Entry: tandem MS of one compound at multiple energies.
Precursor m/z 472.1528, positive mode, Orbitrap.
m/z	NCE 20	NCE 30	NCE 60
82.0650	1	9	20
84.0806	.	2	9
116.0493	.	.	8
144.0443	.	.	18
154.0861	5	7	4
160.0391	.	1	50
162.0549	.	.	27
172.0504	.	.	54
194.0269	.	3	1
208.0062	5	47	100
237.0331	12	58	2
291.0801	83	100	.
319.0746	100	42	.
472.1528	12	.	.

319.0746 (C15H15N2O4S+) dominates at low energy and 208.0062 (C9H6NO3S+) at high energy.
1. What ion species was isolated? [M+H]+
2. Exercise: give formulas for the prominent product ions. 319.0746 C15H15N2O4S+; 291.0801 C14H15N2O3S+; 237.0331 C10H9N2O3S+; 208.0062 C9H6NO3S+; 162.0549 C9H8NO2+; 160.0391 C9H6NO2+; 144.0443 C9H6NO+; 82.0650 C5H8N+
3. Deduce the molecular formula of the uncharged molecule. C23H25N3O6S
4. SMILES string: COc1ccc(NC(=O)C2CCN(S(=O)(=O)c3ccc4[nH]c(=O)ccc4c3)CC2)c(OC)c1
